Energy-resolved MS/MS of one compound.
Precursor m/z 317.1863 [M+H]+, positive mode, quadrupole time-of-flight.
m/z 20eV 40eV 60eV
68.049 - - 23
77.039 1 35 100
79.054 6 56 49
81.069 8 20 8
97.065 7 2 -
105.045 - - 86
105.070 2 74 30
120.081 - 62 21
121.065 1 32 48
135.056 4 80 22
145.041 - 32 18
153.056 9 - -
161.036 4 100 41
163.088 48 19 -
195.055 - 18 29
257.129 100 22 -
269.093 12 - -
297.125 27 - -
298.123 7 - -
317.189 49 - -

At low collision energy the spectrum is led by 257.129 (C15H17N2O2+); at high energy, 77.039 (C6H5+) takes over.
1. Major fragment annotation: 257.129 C15H17N2O2+; 135.056 C7H7N2O+; 121.065 C8H9O+; 120.081 C8H10N+; 105.070 C8H9+; 105.045 C6H5N2+; 81.069 C6H9+; 79.054 C6H7+
2. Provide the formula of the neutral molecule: C18H24N2O3
3. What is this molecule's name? 2-(3,5-dimethyl-1,2-oxazol-4-yl)-N-({3-[(propan-2-yloxy)methyl]phenyl}methyl)acetamide
4. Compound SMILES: Cc1noc(C)c1CC(=O)NCc1cccc(COC(C)C)c1
